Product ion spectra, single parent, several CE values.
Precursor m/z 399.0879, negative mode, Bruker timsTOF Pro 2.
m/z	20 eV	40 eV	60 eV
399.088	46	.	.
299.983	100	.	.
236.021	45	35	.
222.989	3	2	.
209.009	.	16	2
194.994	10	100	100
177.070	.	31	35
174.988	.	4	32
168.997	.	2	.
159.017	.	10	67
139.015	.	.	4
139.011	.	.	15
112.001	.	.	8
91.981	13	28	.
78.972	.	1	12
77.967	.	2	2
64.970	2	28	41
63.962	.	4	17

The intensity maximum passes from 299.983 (C8H6ClF3N3O2S-) at low energy to 194.994 (C6H3ClF3N2-) at high energy.
{"adduct": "[M-H]-", "formula": "C14H20ClF3N4O2S", "smiles": "O=S(=O)(NCCNc1ncc(C(F)(F)F)cc1Cl)N1CCCCCC1"}
